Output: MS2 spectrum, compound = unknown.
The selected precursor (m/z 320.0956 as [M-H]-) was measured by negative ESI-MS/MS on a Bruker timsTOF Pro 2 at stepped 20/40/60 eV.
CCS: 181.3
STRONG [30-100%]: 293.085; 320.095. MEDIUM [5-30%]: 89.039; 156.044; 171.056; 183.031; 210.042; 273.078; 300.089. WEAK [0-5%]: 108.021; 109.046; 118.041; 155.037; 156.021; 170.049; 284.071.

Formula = C17H12FN5O
Smiles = Cc1ccc(C(=O)Nc2cnn(-c3ncccc3C#N)c2)c(F)c1
